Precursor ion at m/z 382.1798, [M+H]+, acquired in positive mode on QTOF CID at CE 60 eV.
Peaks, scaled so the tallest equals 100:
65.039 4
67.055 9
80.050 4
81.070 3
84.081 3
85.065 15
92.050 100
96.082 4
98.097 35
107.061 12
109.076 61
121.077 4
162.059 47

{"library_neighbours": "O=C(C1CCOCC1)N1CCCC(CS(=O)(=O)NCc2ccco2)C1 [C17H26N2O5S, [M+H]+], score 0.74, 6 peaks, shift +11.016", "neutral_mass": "381.1722", "candidate_formulas": "C18H27N3O4S (+0.8 ppm), C13H28ClN7O2S (+3.0 ppm), C14H29ClN5O3P (+7.5 ppm), C13H25ClFN7O3 (+8.9 ppm); 73 CHNOPSFCl formulas within 10 ppm", "formula": "C18H27N3O4S", "precursor_ion": "C18H28N3O4S+", "fragments": "162.059 C6H12NO2S+, 109.076 C6H9N2+, 92.050 C6H6N+", "groups": "amide; sulfonamide; pyridine; piperidine", "smiles": "O=C(C1CCOCC1)N1CCCC(CS(=O)(=O)NCc2ccccn2)C1"}
